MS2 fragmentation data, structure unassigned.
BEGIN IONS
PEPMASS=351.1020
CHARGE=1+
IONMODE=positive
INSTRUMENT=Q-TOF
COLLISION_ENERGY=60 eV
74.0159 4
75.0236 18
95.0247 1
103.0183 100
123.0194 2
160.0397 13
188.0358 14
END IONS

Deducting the [M+H]+ adduct from the precursor gives 351.1020 - 1.0073 = 350.0947 Da.
Mass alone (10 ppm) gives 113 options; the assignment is C16H18N2O5S, error +3.1 ppm, RDBE 9.
Fragment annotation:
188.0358 C10H6NO3+, loss of C6H13NO2S
160.0397 C9H6NO2+, loss of C7H13NO3S
103.0183 C7H3O+, loss of C9H16N2O4S
75.0236 C6H3+, loss of C10H16N2O5S
74.0159 C6H2+, loss of C10H17N2O5S
The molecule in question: 5-(3-methanesulfonylpiperidine-1-carbonyl)-2-methyl-2,3-dihydro-1H-isoindole-1,3-dione (C16H18N2O5S), SMILES CS(=O)(=O)C1CCCN(C(=O)c2ccc3c(c2)C(=O)N(C)C3=O)C1.
